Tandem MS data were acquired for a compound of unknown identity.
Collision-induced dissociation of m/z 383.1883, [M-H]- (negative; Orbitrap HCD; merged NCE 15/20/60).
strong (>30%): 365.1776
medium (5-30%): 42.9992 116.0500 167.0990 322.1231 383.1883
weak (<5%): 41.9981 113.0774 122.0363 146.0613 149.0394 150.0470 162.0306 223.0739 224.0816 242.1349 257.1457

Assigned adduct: [M-H]-. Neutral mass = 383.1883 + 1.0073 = 384.1956 Da.
Elemental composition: C19H25BN4O4, -3.4 ppm, RDBE 10.
My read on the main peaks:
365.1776 C19H22BN4O3-, loss of water (H2O)
167.0990 C7H12BN2O2-, loss of C12H12N2O2
116.0500 C8H6N-, loss of C11H18BN3O4
42.9992 BO2-, loss of C19H24N4O2
41.9981 CNO-, loss of C18H24BN3O3; cyanate
Fragments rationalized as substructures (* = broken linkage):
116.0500 *NC(*)Cc1ccccc1
Which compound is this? Bortezomib, C19H25BN4O4, SMILES CC(C)CC(NC(=O)C(Cc1ccccc1)NC(=O)c1cnccn1)B(O)O.
